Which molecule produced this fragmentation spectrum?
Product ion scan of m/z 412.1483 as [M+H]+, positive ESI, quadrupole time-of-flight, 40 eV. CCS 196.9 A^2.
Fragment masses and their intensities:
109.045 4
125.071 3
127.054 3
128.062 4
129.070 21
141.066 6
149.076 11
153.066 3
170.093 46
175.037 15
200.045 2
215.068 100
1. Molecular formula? C19H20F3N3O4
2. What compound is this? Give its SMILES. O=C1NC(=O)C2(CCCN(C(=O)C3CC(c4ccc(OC(F)(F)F)cc4)C3)C2)N1
